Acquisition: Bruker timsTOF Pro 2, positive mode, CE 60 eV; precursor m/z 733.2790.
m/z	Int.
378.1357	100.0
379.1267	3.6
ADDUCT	[2M+Na]+
NEUTRAL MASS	355.1445
FORMULA	C18H18FN5O2
RDBE	12
